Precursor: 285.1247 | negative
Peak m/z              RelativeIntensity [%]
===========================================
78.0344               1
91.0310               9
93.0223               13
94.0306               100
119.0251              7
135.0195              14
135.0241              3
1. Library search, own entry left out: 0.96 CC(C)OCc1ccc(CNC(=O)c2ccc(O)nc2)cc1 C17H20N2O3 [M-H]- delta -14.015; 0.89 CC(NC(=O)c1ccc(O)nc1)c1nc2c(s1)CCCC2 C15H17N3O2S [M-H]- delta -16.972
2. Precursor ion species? [M-H]-
3. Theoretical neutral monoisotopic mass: 286.1317
4. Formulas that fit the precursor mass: C16H18N2O3 (+0.8 ppm), C9H24ClN4O2P (-2.0 ppm), C7H23N6O2PS (-7.4 ppm); 31 CHNOPSFCl formulas within 10 ppm
5. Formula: C16H18N2O3
6. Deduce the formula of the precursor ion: C16H17N2O3-
7. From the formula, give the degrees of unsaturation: 9
8. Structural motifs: amide; benzene ring; pyridine
9. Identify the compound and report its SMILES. C(NC(=O)c1ccc(O)nc1)c1ccc(COCC)cc1
10. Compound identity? N-{[4-(ethoxymethyl)phenyl]methyl}-6-hydroxypyridine-3-carboxamide
11. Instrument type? Bruker timsTOF Pro 2
12. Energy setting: 60 eV
13. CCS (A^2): 183.1
